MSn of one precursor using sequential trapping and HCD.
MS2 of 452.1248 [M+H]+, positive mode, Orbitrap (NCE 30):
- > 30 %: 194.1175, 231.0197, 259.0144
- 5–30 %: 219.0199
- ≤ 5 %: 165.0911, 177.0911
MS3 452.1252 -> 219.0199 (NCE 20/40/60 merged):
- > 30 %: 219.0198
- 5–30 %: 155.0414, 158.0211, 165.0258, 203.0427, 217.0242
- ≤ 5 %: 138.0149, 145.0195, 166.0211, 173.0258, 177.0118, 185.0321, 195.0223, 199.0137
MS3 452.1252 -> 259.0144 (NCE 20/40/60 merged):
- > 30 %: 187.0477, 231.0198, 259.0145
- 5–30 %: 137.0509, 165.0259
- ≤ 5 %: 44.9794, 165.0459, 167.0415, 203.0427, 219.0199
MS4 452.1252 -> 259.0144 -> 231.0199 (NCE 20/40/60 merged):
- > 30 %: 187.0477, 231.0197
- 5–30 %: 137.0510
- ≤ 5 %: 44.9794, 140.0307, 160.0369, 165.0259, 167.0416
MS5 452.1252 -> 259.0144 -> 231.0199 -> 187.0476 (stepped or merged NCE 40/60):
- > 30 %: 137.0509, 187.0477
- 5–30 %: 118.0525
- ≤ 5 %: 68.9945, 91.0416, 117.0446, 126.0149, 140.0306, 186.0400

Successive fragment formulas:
C21H21F3N3O3S+ -(C13H15NO3)-> C8H6F3N2S+
C21H21F3N3O3S+ -(C11H15NO2)-> C10H6F3N2OS+ -(CO)-> C9H6F3N2S+ -(CS)-> C8H6F3N2+
Which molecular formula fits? C21H20F3N3O3S. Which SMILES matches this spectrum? N#Cc1c(C(F)(F)F)cc(C)nc1SCC(=O)N1CCc2cc(OC)c(OC)cc2C1.
